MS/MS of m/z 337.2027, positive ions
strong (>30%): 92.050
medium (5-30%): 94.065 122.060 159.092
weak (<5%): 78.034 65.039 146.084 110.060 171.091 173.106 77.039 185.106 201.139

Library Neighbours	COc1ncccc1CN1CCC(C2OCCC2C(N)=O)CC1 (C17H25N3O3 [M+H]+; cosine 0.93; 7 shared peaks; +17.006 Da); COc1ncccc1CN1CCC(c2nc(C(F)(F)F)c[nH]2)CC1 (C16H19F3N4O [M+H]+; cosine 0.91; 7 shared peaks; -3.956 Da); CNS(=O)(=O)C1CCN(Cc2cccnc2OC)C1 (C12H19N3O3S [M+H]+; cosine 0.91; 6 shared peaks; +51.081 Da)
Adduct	[M+H]+
Neutral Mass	336.1950
Candidate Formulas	C20H24N4O (+1.2 ppm), C18H29N2O2P (-3.7 ppm), C17H30F2O2S (+5.8 ppm), C15H30FN2O3P (-7.1 ppm), C17H34ClO2P (-9.1 ppm); 27 CHNOPSFCl formulas within 10 ppm
Formula	C20H24N4O
Fragments	159.092 C10H11N2+, 122.060 C7H8NO+, 94.065 C6H8N+, 92.050 C6H6N+, 78.034 C5H4N+, 65.039 C5H5+
Groups	methoxy, tertiary amine, benzene ring, pyridine, piperidine, imidazole
Smiles	COc1ncccc1CN1CCCC(c2nc3cc(C)ccc3[nH]2)C1
Instrument	Bruker timsTOF Pro 2
Collision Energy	60 eV
Ccs	181.6
